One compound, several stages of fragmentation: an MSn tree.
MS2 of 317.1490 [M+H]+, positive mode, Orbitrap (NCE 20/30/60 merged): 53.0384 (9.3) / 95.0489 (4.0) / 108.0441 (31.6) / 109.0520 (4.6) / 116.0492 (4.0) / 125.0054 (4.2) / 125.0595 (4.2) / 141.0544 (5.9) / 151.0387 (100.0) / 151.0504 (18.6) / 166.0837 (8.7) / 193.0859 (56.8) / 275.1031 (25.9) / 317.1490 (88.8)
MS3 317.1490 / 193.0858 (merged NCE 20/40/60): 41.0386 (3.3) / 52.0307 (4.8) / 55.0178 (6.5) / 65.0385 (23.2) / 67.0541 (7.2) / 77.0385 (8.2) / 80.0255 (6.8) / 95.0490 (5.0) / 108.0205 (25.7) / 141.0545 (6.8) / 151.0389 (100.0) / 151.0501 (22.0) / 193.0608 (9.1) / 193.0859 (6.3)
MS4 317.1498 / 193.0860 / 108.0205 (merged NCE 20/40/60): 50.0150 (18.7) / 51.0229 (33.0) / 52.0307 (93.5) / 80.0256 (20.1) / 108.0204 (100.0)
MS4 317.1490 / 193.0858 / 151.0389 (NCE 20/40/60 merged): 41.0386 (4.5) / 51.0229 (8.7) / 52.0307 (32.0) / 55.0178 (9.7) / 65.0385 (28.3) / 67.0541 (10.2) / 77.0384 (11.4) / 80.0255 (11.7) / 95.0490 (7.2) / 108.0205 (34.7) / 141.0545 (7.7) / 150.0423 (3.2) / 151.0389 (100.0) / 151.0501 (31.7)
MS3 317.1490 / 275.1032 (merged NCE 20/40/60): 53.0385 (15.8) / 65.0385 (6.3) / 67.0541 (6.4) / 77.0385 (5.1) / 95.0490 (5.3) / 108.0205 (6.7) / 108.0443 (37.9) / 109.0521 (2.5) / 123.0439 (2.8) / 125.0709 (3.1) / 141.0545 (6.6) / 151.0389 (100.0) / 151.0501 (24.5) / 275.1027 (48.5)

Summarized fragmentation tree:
C17H21N2O4+, minus C6H8N2O gives C11H13O3+, minus C3H6 gives C8H7O3+
C17H21N2O4+, minus C3H6 gives C14H15N2O4+
Formula	C17H20N2O4
Smiles	COc1cc(C(=O)NN=Cc2ccc(C)o2)ccc1OC(C)C
